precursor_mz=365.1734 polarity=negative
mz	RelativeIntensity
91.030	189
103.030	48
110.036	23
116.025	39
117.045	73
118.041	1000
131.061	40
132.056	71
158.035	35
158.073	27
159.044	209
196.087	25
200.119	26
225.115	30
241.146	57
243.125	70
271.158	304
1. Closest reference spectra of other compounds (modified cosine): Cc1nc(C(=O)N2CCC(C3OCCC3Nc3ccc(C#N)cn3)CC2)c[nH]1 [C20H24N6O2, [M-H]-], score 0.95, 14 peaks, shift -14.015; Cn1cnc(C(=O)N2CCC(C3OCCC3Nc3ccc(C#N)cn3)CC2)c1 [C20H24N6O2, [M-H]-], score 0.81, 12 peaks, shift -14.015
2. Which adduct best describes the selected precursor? [M-H]-
3. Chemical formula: C19H22N6O2
4. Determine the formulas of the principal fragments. 243.125 C13H15N4O-, 132.056 C7H6N3-, 118.041 C6H4N3-, 117.045 C7H5N2-, 91.030 C5H3N2-
5. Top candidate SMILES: N#Cc1ccc(NC2CCOC2C2CCN(C(=O)c3cc[nH]n3)CC2)nc1
6. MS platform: Bruker timsTOF Pro 2
7. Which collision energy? 60 eV
8. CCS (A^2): 188.2
